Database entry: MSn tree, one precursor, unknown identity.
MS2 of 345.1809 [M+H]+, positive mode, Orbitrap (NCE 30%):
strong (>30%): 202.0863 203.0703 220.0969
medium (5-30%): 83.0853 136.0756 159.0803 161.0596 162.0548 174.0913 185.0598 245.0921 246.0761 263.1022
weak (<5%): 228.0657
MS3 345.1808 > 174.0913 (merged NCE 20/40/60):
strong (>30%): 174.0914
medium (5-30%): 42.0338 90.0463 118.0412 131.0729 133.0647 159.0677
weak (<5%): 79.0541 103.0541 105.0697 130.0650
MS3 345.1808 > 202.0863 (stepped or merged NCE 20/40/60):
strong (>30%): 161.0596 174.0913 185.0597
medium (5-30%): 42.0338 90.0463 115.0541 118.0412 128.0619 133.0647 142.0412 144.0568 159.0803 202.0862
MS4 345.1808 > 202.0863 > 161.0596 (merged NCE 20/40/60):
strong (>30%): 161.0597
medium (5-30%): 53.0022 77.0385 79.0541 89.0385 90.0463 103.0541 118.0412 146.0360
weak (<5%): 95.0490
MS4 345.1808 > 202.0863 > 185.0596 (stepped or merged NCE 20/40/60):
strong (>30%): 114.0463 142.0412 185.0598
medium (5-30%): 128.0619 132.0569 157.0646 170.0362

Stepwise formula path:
C19H25N2O4+ -(C8H13NO3)-> C11H12NO+
C19H25N2O4+ -(C7H13NO2)-> C12H12NO2+ -(C2H3N)-> C10H9O2+
C19H25N2O4+ -(C7H13NO2)-> C12H12NO2+ -(H3N)-> C12H9O2+
FORMULA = C19H24N2O4
SMILES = COc1ccc(C2NC(=O)NC(C)=C2C(=O)OC2CCCC2C)cc1
